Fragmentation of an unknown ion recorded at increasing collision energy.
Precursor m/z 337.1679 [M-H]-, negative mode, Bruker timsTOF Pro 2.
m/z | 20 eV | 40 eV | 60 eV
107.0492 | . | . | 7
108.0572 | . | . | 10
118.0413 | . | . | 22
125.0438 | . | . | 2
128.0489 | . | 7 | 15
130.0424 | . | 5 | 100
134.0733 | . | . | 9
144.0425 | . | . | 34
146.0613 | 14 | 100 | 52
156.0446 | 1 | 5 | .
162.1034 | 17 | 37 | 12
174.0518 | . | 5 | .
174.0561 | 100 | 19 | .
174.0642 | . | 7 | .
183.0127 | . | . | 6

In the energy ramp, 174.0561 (C10H8NO2-) starts as the base peak and 130.0424 (C7H4N3-) ends as it.
- Determine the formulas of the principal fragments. 174.0561 C10H8NO2-; 162.1034 C9H12N3-; 146.0613 C9H8NO-; 144.0425 C7H4N4-; 130.0424 C7H4N3-; 128.0489 C9H6N-; 118.0413 C6H4N3-
- Formula: C19H22N4O2
- SMILES: O=C(Nc1cccnc1N1CCCC1)NC1c2ccccc2CC1O
